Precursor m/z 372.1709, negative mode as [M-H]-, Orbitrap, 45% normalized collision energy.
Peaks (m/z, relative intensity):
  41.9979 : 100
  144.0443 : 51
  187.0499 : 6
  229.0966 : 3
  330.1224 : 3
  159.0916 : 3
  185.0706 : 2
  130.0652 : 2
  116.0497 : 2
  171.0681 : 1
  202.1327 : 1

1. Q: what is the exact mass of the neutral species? 373.1790
2. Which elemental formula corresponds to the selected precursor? C23H22N3O2-
3. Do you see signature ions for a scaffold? 41.9979 = cyanate
4. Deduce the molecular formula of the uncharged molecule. C23H23N3O2
5. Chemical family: Organoheterocyclic compounds > Isoquinolines and derivatives > Isoquinolones and derivatives
6. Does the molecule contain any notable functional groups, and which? amide, benzene ring, pyridine, indole
7. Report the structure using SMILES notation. c1cccc2[nH]cc(CCNC(=O)c3cn(C(C)C)c(=O)c4ccccc34)c12
